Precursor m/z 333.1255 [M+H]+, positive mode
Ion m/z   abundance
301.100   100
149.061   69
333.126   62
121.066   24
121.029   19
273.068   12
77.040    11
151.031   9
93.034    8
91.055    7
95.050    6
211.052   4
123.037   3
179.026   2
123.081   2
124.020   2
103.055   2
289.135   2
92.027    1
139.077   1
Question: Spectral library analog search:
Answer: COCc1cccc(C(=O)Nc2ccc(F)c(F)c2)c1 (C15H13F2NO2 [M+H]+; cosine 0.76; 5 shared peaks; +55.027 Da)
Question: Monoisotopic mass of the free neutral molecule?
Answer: 332.1172
Question: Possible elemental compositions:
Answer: C12H20F4N2O2S (+0.2 ppm), C10H23ClFN4O3P (+0.6 ppm), C11H25ClN2O5S (+2.9 ppm), C17H17FN2O4 (+3.0 ppm), C14H27ClF2S2 (-8.6 ppm); 74 CHNOPSFCl formulas within 10 ppm
Question: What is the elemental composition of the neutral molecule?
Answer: C17H17FN2O4
Question: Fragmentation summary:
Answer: 301.100 C16H14FN2O3+, 273.068 C14H10FN2O3+, 151.031 C7H4FN2O+
Question: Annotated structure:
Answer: CCOc1cccc(C(=O)Nc2ccc(F)c(NC(=O)OC)c2)c1
Question: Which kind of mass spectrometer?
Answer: Bruker timsTOF Pro 2
Question: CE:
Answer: stepped 20/40/60 eV
Question: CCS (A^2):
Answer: 182.6
